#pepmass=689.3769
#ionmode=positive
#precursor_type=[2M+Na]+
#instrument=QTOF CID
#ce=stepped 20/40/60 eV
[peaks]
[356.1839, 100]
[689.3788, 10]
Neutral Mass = 333.1940
Formula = C19H27NO4
Precursor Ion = C38H54N2NaO8+
Rdbe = 7
